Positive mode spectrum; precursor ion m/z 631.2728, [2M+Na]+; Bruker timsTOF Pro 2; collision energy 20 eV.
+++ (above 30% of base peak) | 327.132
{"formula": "C16H20N2O4", "precursor_ion": "C32H40N4NaO8+"}
